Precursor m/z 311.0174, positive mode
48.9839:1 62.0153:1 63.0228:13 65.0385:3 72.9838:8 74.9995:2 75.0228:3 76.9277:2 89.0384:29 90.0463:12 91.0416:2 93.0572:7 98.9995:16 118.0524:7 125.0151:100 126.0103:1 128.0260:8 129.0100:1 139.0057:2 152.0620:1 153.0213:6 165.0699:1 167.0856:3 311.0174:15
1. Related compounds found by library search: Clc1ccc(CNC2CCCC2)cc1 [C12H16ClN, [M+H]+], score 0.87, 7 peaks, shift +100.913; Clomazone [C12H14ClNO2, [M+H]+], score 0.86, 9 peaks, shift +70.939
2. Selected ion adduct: [M+H]+
3. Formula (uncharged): C14H12Cl2N2S
4. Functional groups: aniline nitrogen; benzene ring; aryl chloride
5. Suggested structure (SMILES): c1ccc(Cl)cc1CNC(=S)Nc1ccc(Cl)cc1
6. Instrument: Orbitrap ID-X, MSn scans merged into one pseudo-MS2
7. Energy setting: merged NCE 20/30/40/60
